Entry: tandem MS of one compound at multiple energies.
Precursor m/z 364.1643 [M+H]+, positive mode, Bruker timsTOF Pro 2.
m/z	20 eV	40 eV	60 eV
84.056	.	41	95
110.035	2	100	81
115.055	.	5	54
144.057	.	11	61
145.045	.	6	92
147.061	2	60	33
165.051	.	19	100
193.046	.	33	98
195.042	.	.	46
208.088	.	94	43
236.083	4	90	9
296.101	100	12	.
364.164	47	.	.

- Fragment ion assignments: 296.101 C14H13F3N3O+; 236.083 C14H10N3O+; 147.061 C10H8F+; 115.055 C9H7+; 110.035 C4H4N3O+; 84.056 C3H6N3+
- Formula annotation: C19H20F3N3O
- Structure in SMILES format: O=C(Nc1ccnn1C1CCCC1)C1CC1c1ccccc1C(F)(F)F
